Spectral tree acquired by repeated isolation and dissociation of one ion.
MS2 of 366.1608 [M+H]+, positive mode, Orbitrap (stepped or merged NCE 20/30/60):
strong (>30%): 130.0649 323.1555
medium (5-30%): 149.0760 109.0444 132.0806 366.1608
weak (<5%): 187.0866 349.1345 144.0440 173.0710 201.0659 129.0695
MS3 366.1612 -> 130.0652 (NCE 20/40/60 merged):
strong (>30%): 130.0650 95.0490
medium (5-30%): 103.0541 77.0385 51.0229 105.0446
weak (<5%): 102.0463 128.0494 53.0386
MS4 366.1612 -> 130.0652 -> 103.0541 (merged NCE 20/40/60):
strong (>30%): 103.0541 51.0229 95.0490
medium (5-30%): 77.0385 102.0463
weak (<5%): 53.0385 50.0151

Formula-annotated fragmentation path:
C21H21FN3O2+ -(C12H13FN2O2)-> C9H8N+ -(CHN)-> C8H7+
- Proposed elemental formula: C21H20FN3O2
- Molecular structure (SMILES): NC(=O)c1cn(CC(=O)N2CCCC2c2ccc(F)cc2)c2ccccc12
